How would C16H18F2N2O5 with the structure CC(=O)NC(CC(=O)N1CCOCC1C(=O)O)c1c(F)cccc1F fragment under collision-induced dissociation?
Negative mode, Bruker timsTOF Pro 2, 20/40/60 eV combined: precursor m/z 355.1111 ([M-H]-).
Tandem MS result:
113.0209|18 <C6H3F2->
130.0515|33 <C5H8NO3->
135.0253|11
183.0266|24
250.0893|100
271.1092|21 <C15H15N2O3->
273.1046|7 <C15H14FN2O2->
355.1125|44 <C16H17F2N2O5->
Collision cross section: 179.4
